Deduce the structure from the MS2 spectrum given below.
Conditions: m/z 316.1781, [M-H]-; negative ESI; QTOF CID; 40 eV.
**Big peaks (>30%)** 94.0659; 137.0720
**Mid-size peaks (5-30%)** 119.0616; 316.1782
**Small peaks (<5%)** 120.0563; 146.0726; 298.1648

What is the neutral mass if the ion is [M-H]-? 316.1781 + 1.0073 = 317.1854 Da.
Of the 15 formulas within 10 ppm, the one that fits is C16H23N5O2 (+0.6 ppm, RDBE 8).
Working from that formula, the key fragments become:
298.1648 C16H20N5O-, loss of water (H2O)
137.0720 C7H9N2O-, loss of C9H13N3O
119.0616 C7H7N2-, loss of C9H15N3O2
94.0659 C6H8N-, loss of C10H14N4O2
Structural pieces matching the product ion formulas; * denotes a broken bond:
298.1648 *C1CC(c2nncn2C)CC1CNC(=O)c1[nH]c(C)cc1C
137.0720 *NC(=O)c1[nH]c(C)cc1C
94.0659 *c1[nH]c(C)cc1C
This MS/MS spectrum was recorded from Cc1cc(C)c(C(=O)NCC2CC(c3nncn3C)CC2O)[nH]1, which has the formula C16H23N5O2.
